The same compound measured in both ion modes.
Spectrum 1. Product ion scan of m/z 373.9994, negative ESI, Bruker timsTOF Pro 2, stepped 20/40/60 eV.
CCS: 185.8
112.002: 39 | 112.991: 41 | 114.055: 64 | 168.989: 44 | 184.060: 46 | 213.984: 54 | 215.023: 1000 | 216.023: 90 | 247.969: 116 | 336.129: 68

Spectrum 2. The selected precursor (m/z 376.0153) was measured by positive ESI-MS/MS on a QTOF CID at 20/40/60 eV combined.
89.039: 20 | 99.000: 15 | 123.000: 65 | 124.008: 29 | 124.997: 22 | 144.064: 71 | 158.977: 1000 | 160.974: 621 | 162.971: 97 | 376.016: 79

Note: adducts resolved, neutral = 375.0067 from 373.9994 as [M-H]-, 375.0080 from 376.0153 as [M+H]+.
Chemical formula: C13H14Cl2F3NO2S
Product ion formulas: from the [M-H]- precursor, 184.060 C6H9F3NO2-, 168.989 C8H6ClS-, 114.055 C5H8NO2-
Give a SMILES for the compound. O=C(CSCc1ccc(Cl)cc1Cl)NCCC(O)C(F)(F)F
